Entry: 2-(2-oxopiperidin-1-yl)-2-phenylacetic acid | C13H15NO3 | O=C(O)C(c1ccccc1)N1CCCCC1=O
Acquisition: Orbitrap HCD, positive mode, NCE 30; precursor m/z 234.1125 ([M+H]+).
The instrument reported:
{mass = 56.0495, ab = 5; mass = 79.0542, ab = 4; mass = 82.0651, ab = 20; mass = 91.0543, ab = 11; mass = 100.0757, ab = 39; mass = 105.0336, ab = 5; mass = 107.0492, ab = 8; mass = 117.0699, ab = 3; mass = 135.0442, ab = 13; mass = 143.0857, ab = 4; mass = 145.0650, ab = 3; mass = 145.1013, ab = 3; mass = 160.1122, ab = 9; mass = 170.0966, ab = 2; mass = 188.1071, ab = 100}
